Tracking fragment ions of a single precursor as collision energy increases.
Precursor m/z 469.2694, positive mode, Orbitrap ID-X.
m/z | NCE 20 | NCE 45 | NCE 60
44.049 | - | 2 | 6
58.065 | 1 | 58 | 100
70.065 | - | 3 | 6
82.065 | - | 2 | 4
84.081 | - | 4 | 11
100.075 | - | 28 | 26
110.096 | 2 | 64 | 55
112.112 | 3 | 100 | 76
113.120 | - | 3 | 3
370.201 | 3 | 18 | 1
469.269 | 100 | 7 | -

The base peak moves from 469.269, C27H37N2O5+, at the lowest energy to 58.065, C3H8N+, at the highest.
Question: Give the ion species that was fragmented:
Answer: [M+H]+
Question: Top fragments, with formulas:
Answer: 370.201 C22H28NO4+; 112.112 C7H14N+; 110.096 C7H12N+; 100.075 C5H10NO+; 84.081 C5H10N+; 58.065 C3H8N+
Question: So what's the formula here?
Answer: C27H36N2O5
Question: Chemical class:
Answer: Benzoxazepines
Question: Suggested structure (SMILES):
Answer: c1(OC)ccc(-c2cc3c(c(OCC4CCCN(C)C4)c2)OCCN(C(=O)CC)C3)cc1OC
Question: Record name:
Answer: I-CBP112
